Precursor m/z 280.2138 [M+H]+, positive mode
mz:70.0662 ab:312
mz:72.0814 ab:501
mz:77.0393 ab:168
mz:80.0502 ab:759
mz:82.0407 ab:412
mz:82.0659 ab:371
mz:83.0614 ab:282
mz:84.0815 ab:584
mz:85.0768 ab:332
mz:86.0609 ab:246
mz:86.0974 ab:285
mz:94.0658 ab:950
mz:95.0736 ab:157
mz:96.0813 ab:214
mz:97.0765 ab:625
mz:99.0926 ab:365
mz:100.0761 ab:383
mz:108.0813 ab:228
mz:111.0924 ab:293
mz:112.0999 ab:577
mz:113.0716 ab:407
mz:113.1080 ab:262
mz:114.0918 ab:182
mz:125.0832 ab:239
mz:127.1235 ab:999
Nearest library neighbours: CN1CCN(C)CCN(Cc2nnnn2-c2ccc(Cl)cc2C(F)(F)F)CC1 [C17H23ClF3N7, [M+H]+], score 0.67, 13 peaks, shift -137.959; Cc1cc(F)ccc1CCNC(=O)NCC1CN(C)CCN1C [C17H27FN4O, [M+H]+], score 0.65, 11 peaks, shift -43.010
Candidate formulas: C11H26FN5O2 (-1.9 ppm), C14H25N5O (+2.2 ppm), C13H29NO5 (+7.0 ppm); 6 CHNOPSFCl formulas within 10 ppm
Anyone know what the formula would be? C14H25N5O
Annotated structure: CCN1CCN(Cc2cn(C(C)(C)C)nn2)C(C)C1=O
Instrument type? Bruker timsTOF Pro 2
Which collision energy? 60 eV
CCS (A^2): 172.0
